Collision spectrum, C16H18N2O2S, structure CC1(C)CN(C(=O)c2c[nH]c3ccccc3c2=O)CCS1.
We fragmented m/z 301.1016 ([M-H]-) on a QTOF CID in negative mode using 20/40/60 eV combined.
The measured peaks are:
115.042, 0.02
143.037, 0.05
144.045, 0.47
213.067, 0.18
241.099, 0.47
301.103, 1.00
Ion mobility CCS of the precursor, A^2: 170.1
